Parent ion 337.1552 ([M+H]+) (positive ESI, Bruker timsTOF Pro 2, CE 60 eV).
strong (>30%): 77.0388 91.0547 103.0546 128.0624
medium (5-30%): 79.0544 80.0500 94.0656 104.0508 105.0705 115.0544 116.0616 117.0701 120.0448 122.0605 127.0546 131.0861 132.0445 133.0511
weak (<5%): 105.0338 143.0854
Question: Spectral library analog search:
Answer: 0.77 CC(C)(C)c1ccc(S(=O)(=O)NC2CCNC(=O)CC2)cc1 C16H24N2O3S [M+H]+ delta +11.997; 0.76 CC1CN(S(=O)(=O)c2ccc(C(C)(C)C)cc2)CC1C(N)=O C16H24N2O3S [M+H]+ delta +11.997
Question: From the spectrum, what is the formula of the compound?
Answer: C20H20N2O3
Question: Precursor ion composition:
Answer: C20H21N2O3+
Question: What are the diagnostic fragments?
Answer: 77.0388 = phenyl
Question: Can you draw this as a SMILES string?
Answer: c1ccc(OCc2noc(C3(c4ccccc4)CCOCC3)n2)cc1
